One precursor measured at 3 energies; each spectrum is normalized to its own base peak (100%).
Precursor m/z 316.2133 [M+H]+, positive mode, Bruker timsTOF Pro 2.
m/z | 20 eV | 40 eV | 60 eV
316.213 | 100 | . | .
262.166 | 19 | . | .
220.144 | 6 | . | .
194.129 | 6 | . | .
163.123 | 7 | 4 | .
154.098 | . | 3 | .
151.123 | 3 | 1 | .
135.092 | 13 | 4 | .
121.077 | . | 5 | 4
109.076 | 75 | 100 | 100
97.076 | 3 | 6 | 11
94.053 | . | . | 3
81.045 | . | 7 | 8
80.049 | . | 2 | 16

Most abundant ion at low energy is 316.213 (C17H26N5O+); at high energy it is 109.076 (C6H9N2+).
{"formula": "C17H25N5O", "smiles": "Cc1c(CNC2CCOC2c2cnn(CC3CC3)c2)cnn1C"}
